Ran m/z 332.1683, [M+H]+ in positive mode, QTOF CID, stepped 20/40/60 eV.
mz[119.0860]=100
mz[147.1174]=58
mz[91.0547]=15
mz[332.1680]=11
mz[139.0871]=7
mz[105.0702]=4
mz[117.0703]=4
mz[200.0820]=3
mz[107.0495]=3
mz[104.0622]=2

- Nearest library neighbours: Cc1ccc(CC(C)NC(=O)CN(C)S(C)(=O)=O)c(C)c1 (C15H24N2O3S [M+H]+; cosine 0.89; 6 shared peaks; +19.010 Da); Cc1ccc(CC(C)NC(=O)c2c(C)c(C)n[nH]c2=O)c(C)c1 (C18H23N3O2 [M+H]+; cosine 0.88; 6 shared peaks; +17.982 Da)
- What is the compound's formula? C19H25NO2S
- Assign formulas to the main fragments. 147.1174 C11H15+, 119.0860 C9H11+, 117.0703 C9H9+, 105.0702 C8H9+, 91.0547 C7H7+
- Structural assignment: Cc1ccc(CC(C)NCc2ccc(S(C)(=O)=O)cc2)c(C)c1
